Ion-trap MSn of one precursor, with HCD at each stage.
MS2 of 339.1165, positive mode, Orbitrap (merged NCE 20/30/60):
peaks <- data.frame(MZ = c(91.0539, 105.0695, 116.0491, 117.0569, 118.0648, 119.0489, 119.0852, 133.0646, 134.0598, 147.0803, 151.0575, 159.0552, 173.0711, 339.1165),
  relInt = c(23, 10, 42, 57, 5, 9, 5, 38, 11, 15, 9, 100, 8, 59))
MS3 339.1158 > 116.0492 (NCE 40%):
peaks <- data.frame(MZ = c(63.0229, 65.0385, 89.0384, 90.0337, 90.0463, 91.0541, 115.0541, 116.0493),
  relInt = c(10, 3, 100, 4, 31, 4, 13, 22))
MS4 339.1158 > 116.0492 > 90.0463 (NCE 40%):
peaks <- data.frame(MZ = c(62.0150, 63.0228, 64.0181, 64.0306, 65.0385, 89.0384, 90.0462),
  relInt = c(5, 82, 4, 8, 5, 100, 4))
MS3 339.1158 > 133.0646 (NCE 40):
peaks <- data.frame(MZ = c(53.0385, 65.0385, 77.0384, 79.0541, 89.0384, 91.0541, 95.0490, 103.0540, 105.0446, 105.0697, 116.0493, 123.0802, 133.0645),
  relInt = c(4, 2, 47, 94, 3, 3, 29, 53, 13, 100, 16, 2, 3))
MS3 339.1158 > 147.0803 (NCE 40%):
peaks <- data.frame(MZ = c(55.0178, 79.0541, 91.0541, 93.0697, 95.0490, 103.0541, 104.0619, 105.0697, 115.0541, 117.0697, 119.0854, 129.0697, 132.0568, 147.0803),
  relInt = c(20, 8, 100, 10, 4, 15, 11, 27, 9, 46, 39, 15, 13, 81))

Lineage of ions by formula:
C19H19N2O2S+ -(C10H10N2OS)-> C9H9O+
C19H19N2O2S+ -(C9H8N2OS)-> C10H11O+
1. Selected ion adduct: [M+H]+
2. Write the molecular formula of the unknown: C19H18N2O2S
3. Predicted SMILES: Cc1ccc(C)c(C(=O)CSc2nnc(-c3ccccc3C)o2)c1
